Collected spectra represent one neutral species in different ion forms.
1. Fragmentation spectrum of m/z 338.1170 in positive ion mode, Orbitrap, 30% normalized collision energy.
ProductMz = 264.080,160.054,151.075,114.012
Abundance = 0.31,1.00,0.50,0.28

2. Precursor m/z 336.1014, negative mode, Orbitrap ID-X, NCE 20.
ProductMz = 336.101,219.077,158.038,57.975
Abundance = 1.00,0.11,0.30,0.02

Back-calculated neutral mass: 337.1097 from 338.1170 as [M+H]+; 337.1087 from 336.1014 as [M-H]-.
1. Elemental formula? C15H19N3O4S
2. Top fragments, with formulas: from the [M+H]+ precursor, 264.080 C12H14N3O2S+, 160.054 C5H10N3OS+, 151.075 C9H11O2+, 114.012 C3H4N3S+
3. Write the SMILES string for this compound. CCOCc1nnc(NC(=O)Cc2ccc(OC)c(OC)c2)s1
4. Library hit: 2-(3,4-dimethoxyphenyl)-N-[5-(ethoxymethyl)-1,3,4-thiadiazol-2-yl]acetamide
